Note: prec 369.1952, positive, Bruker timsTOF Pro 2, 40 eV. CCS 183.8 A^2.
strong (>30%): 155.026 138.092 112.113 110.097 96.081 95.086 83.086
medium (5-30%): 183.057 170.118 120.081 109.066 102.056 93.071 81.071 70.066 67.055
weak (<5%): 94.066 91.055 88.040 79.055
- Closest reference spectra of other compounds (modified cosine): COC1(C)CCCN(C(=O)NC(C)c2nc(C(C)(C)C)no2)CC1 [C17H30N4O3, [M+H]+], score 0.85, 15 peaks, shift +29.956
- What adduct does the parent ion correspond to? [M+H]+
- Assigned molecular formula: C19H29ClN2O3
- Which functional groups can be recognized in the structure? methoxy; urea; benzene ring; aryl chloride
- Translate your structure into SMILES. CCOc1ccc(Cl)cc1CCNC(=O)N1CCCC(C)(OC)CC1
